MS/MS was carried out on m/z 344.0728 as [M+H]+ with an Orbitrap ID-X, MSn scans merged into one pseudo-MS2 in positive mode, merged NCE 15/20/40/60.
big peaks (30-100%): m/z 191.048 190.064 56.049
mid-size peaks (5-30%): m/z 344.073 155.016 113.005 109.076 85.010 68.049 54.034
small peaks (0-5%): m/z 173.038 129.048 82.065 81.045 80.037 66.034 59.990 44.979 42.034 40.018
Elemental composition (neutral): C13H17N3O4S2
Any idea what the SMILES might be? s1ccc(C(CC(=O)O)NS(=O)(=O)c2cn(CC)c(C)n2)c1
